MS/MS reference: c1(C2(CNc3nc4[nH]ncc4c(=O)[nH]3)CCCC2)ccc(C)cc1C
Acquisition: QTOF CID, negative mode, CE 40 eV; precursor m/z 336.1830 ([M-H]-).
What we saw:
[
106.032 [5]
108.022 [3]
133.015 [3]
134.023 [6]
135.031 [8]
162.042 [47]
163.050 [100]
164.057 [43]
227.156 [10]
336.183 [58]
]
